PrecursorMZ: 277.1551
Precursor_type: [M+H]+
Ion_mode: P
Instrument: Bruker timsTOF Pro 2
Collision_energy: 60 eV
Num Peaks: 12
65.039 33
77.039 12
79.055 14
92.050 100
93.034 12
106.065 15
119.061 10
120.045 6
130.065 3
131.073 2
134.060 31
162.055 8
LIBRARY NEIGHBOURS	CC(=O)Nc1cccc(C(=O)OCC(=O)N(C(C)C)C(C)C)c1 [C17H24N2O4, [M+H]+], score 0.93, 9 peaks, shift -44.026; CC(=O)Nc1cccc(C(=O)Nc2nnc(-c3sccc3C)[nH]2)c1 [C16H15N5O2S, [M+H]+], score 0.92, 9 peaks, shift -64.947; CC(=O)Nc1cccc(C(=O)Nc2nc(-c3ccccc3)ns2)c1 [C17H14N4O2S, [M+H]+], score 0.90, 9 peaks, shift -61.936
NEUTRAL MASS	276.1474
CANDIDATE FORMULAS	C8H20N8OS (-0.9 ppm), C15H20N2O3 (+1.6 ppm), C13H22F2N2S (+2.3 ppm), C13H25O4P (-4.4 ppm), C10H21ClN6O (+4.7 ppm); 13 CHNOPSFCl formulas within 10 ppm
FORMULA	C15H20N2O3
PRECURSOR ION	C15H21N2O3+
GROUPS	amide, benzene ring, morpholine
SMILES	CC(=O)Nc1cccc(C(=O)N2CCOCC2(C)C)c1
